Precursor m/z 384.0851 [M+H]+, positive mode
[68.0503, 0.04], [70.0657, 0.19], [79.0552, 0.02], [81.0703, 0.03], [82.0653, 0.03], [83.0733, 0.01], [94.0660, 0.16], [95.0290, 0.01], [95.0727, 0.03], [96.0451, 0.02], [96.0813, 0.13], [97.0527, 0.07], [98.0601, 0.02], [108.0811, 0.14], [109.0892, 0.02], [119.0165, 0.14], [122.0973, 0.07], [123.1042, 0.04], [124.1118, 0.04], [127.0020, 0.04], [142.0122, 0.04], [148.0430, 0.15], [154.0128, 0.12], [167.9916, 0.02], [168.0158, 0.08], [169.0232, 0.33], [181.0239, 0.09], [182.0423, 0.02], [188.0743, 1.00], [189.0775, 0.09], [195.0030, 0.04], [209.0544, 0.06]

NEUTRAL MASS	383.0774
FORMULA	C16H18FN3O3S2
SMILES	O=C(CN(C1CC1)C1CCS(=O)(=O)C1)Nc1nc2ccc(F)cc2s1
NAME	2-[cyclopropyl(1,1-dioxo-1lambda6-thiolan-3-yl)amino]-N-(6-fluoro-1,3-benzothiazol-2-yl)acetamide
INSTRUMENT	Bruker timsTOF Pro 2
COLLISION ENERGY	60 eV
CCS	183.4
